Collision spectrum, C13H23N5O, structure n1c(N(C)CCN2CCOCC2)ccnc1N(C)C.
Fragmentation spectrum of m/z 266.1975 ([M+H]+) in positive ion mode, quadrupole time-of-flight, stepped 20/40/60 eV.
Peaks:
[84.081, 2](C5H10N+) [95.061, 2](C5H7N2+) [108.056, 3](C5H6N3+) [114.092, 34](C6H12NO+) [122.072, 8](C6H8N3+) [136.087, 4](C7H10N3+) [138.103, 5](C7H12N3+) [151.098, 8](C7H11N4+) [163.098, 3](C8H11N4+) [167.130, 2](C8H15N4+) [179.130, 44](C9H15N4+) [266.198, 100](C13H24N5O+)
Ion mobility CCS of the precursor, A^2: 162.0
